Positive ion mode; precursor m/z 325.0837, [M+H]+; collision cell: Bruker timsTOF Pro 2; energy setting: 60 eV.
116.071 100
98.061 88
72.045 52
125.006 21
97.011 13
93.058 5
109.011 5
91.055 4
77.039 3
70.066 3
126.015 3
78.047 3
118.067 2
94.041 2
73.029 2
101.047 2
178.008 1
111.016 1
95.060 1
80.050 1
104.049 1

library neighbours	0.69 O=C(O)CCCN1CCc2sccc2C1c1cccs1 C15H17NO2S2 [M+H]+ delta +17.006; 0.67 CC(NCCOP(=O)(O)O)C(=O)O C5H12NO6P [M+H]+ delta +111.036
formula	C12H15F3N2O3S
fragments	116.071 C5H10NO2+; 98.061 C5H8NO+; 72.045 C3H6NO+
rdbe	5
smiles	CC(O)C(=O)NCCN=S(=O)(c1ccccc1)C(F)(F)F
